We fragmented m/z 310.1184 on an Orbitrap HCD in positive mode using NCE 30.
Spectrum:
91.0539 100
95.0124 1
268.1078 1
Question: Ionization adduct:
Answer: [M+H]+
Question: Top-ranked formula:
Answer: C17H15N3O3
Question: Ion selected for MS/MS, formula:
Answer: C17H16N3O3+
Question: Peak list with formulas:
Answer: 91.0539 C7H7+
Question: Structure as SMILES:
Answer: c1ccc(CN2CC(c3noc(-c4ccco4)n3)CC2=O)cc1
